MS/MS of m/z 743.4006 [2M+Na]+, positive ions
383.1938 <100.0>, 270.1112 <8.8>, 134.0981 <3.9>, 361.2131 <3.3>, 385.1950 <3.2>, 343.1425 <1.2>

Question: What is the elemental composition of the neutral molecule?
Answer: C20H28N2O4
Question: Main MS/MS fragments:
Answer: 383.1938 C20H28N2NaO4+, 270.1112 C14H17NNaO3+, 134.0981 C9H12N+
Question: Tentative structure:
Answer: O=C(O)C(CCC)CNC(=O)C1CCC(=O)N(c2ccc(C)c(C)c2)C1
Question: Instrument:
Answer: Bruker timsTOF Pro 2
Question: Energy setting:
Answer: 60 eV
Question: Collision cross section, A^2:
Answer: 265.2
